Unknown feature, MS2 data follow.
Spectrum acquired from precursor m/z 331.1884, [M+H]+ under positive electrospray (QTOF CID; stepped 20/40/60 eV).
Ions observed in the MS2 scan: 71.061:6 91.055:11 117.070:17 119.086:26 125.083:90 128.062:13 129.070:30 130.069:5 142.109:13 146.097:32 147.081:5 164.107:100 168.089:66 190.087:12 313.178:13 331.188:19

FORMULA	C16H22N6O2
SMILES	CN(C)c1nnc(CNC(=O)N2CCc3ccccc3C2CO)[nH]1
